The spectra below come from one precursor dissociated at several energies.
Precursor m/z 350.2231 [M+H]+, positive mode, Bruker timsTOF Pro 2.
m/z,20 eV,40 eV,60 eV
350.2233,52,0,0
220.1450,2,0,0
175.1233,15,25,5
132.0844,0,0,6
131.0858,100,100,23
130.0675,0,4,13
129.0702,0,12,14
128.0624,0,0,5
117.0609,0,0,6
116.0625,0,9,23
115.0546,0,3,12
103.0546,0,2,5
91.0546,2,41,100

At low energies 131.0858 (C10H11+) dominates the spectrum; 91.0546 (C7H7+) does so at high energies.
Fragments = 175.1233 C11H15N2+, 131.0858 C10H11+, 130.0675 C9H8N+, 129.0702 C10H9+, 116.0625 C9H8+, 115.0546 C9H7+, 91.0546 C7H7+
Formula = C22H27N3O
Smiles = C(c1ccncc1)C1CCN(CC(=O)NC(c2ccccc2)C2CC2)C1
